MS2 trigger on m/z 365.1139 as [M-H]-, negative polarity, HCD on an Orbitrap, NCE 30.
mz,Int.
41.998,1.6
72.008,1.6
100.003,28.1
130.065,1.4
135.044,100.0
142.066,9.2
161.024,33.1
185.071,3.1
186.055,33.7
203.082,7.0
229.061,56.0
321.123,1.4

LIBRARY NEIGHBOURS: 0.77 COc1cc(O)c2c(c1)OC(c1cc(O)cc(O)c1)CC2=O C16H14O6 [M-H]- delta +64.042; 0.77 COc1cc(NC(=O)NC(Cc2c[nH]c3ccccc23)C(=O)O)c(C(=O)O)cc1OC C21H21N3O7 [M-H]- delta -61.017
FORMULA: C20H18N2O5
CLASS: Organic acids and derivatives > Carboxylic acids and derivatives
SMILES: O=C(C=Cc1ccc(O)c(O)c1)NC(Cc1c[nH]c2ccccc12)C(=O)O
NAME: N-Caffeoyltryptophan
REPORTED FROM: Coffea canephora
